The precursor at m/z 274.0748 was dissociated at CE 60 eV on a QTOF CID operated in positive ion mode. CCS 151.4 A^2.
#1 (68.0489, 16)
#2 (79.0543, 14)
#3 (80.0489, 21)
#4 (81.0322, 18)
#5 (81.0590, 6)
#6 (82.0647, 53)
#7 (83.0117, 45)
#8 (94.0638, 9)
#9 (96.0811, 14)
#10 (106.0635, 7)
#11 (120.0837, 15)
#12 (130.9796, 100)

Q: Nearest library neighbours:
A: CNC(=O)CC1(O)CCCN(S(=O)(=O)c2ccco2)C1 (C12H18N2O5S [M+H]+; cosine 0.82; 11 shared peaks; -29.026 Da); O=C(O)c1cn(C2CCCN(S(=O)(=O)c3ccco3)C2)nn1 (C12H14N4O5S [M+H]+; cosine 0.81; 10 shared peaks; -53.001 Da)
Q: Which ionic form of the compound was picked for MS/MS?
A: [M+H]+
Q: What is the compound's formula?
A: C11H15NO5S
Q: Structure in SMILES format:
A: c1cc(S(=O)(=O)N2CC(C)CC(C(=O)O)C2)co1
